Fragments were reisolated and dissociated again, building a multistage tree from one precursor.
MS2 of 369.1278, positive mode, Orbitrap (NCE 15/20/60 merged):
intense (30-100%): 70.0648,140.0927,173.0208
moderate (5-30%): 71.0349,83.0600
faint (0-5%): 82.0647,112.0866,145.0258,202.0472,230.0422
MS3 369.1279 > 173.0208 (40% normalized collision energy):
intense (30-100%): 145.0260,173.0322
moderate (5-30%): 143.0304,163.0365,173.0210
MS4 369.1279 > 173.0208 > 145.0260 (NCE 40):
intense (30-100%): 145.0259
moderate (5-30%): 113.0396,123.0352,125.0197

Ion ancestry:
C15H16F3N6O2+ -(C7H12N6O)-> C8H4F3O+ -(CO)-> C7H4F3+
Question: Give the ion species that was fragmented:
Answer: [M+H]+
Question: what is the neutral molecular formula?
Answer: C15H15F3N6O2
Question: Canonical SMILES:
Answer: O=C(NCC(=O)N1CCCC1c1nn[nH]n1)c1ccc(C(F)(F)F)cc1
